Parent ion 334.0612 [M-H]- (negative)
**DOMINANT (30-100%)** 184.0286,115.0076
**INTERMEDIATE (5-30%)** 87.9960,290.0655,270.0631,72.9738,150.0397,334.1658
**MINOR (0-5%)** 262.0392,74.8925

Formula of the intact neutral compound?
C15H14ClN3O4
Major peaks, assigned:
262.0392 C12H9ClN3O2-; 184.0286 C7H7ClN3O-; 115.0076 C4H4ClN2-
Substructures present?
carboxylic acid; amide; benzene ring; pyrazole; aryl chloride
Predicted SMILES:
Cn1ncc(Cl)c1C(=O)N1CCOc2ccccc2C1C(=O)O
Instrument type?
Bruker timsTOF Pro 2
Which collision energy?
stepped 20/40/60 eV
CCS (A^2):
248.7
